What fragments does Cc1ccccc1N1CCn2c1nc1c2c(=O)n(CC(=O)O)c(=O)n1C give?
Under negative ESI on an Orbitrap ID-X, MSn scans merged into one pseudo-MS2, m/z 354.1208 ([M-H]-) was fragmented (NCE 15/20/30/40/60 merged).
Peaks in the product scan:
mz	Height	label
310.1292	1.000	C16H16N5O2-
131.0608	0.930
254.1029	0.307	C13H12N5O-
41.9981	0.270	CNO-
354.1190	0.238	C17H16N5O4-
296.1136	0.137	C15H14N5O2-
197.0821	0.129
253.1082	0.128
227.1288	0.097
282.0979	0.091	C14H12N5O2-
225.0768	0.082
199.0979	0.068
